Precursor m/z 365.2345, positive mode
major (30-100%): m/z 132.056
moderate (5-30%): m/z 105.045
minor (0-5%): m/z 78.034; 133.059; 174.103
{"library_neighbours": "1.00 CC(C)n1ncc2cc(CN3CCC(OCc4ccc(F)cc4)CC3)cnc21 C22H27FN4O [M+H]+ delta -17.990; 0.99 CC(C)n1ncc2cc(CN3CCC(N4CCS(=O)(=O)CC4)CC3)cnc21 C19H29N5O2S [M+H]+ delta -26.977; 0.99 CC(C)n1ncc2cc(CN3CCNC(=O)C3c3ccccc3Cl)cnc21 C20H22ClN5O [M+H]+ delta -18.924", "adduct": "[M+H]+", "candidate_formulas": "C22H28N4O (+2.5 ppm), C21H33ClN2O (-2.5 ppm), C16H30F2N4O3 (-3.8 ppm), C17H28F4N4 (+6.1 ppm), C16H33ClN4O3 (+8.5 ppm); 29 CHNOPSFCl formulas within 10 ppm", "formula": "C22H28N4O", "fragments": "174.103 C10H12N3+; 132.056 C7H6N3+", "groups": "tertiary amine; benzene ring; pyridine; piperidine; pyrazole", "smiles": "Cc1ccc(OC2CCN(Cc3cnc4c(cnn4C(C)C)c3)CC2)cc1", "instrument": "Bruker timsTOF Pro 2", "collision_energy": "60 eV", "ccs": "204.1"}
